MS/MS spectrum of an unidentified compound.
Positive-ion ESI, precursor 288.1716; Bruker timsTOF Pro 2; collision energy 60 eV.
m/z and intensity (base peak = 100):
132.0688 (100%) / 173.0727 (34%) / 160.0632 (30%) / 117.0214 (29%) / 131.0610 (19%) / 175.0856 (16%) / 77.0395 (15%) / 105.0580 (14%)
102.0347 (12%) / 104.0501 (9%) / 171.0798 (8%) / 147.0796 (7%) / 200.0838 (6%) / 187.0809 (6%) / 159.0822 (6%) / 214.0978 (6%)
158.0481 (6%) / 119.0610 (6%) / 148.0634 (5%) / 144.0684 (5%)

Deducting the [M+H]+ adduct from the precursor gives 288.1716 - 1.0073 = 287.1643 Da.
The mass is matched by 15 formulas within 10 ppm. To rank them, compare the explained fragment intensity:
C16H21N3O2 +3.3 ppm, 98%
C9H18FN9O +8.7 ppm, 89%
C9H21N9S +0.9 ppm, 58%
C11H19F2N7 -9.3 ppm, 50%
C11H22ClN7 +6.3 ppm, 34%
With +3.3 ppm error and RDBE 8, C16H21N3O2 fits the fragments better than the alternatives.
MS2 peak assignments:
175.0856 C10H11N2O+, loss of C6H11NO
173.0727 C10H9N2O+, loss of C6H13NO
160.0632 C9H8N2O+, loss of C7H14NO
132.0688 C8H8N2+, loss of C8H14NO2
131.0610 C8H7N2+, loss of C8H15NO2
Substructures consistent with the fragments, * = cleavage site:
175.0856 *c1nc2ccc(OC)cc2nc1C
173.0727 *c1nc2ccc(OC)cc2nc1C
Here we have 1-(6-methoxy-3-methylquinoxalin-2-yl)azepan-4-ol, C16H21N3O2, whose SMILES is COc1ccc2nc(N3CCCC(O)CC3)c(C)nc2c1.
